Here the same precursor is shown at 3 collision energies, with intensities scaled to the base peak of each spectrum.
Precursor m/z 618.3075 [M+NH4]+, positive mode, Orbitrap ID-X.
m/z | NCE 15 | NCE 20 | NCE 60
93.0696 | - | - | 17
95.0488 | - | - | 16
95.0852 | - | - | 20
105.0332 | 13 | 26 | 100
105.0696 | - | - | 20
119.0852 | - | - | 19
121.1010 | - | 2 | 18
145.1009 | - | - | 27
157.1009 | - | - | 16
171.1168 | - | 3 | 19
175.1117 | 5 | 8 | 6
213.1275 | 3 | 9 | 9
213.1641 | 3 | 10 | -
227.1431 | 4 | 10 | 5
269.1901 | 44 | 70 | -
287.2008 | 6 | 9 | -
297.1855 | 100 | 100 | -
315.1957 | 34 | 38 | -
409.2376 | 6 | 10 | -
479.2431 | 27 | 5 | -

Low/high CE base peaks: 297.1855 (C20H25O2+) / 105.0332 (C7H5O+).
- Empirical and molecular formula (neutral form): C36H40O8
- What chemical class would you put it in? Lipids and lipid-like molecules > Prenol lipids > Diterpenoids
- Can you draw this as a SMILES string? CC(=O)OC12CC(C)C(OC(=O)c3ccccc3)C1C=C(C)C(OC(=O)c1ccccc1)CC(=O)C(C)(C)C=CC(C)C2=O
